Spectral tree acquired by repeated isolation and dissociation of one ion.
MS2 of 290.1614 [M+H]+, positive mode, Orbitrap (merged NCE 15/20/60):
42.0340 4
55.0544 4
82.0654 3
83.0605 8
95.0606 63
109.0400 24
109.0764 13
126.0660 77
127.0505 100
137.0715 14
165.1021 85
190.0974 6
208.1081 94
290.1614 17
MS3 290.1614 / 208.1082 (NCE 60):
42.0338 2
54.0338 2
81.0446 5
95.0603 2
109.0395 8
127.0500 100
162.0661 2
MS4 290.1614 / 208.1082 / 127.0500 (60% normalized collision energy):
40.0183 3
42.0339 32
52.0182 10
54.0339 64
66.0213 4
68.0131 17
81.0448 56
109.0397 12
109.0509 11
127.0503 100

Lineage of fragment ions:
C14H20N5O2+, minus C4H6N2 gives C10H14N3O2+
Deduce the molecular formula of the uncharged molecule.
C14H19N5O2
Connectivity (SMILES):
Cn1cnc(C(=O)NCC2(c3cnn(C)c3)CCCO2)c1
